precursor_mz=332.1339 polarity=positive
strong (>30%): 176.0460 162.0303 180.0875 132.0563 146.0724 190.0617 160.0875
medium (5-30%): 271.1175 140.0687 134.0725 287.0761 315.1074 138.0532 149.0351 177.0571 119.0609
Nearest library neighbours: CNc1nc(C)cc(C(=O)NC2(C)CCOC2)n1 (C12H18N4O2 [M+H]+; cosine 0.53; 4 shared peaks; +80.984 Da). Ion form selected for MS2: [M+H]+. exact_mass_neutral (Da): 331.1256. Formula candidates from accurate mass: C13H16F3N5O2 (+3.1 ppm), C13H25ClF2NO2P (-4.0 ppm), C12H27Cl2N3OS (+4.3 ppm); 53 CHNOPSFCl formulas within 10 ppm. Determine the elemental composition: C13H16F3N5O2. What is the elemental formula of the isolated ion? C13H17F3N5O2+. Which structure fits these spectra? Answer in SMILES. c1cnc(C(N)=O)c(C(=O)N2CCCN(CC(F)(F)F)CC2)n1. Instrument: Bruker timsTOF Pro 2. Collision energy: 40 eV.
